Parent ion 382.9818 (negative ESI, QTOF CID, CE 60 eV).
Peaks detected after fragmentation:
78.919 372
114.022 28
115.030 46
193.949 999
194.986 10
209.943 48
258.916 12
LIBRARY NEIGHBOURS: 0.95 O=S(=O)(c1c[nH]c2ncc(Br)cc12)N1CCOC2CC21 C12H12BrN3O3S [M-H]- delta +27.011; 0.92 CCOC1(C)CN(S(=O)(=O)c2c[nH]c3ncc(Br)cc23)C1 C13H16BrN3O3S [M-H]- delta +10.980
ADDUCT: [M-H]-
FORMULA: C13H13BrN4O3S
FRAGMENTS: 193.949 C7H3BrN2-; 115.030 C7H3N2-; 78.919 Br-
DIAGNOSTIC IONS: 78.919 = bromide
RDBE: 9
SMILES: N#CCC1(O)CCN(S(=O)(=O)c2c[nH]c3ncc(Br)cc23)C1
